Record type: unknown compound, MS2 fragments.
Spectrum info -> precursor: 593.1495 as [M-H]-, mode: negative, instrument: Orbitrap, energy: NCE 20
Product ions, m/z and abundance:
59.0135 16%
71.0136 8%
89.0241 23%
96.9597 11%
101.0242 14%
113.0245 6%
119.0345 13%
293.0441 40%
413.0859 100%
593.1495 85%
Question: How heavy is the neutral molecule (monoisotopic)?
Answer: 594.1585
Question: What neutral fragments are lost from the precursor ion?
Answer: C6H12O6 (a hexose) to 413.0859
Question: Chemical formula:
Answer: C27H30O15
Question: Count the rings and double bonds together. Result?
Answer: 13
Question: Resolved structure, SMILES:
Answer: C1(c2c(O)cc(O)c3c(=O)cc(-c4ccc(O)cc4)oc23)OC(CO)C(O)C(O)C1OC1OC(CO)C(O)C(O)C1O
